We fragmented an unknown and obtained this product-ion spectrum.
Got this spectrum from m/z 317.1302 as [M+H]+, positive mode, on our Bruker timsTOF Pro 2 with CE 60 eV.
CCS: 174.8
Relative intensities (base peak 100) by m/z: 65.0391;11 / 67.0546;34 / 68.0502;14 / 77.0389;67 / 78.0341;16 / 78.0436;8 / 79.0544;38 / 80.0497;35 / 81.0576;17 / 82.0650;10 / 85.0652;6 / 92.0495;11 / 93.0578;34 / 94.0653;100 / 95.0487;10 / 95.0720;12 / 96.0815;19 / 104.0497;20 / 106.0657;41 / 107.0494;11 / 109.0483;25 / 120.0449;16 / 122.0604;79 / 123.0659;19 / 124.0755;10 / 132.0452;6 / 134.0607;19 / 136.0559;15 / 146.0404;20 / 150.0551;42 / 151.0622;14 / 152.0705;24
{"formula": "C17H17FN2O3", "smiles": "O=C(c1coc(C2CCOCC2)n1)N1CCc2ccc(F)cc21"}
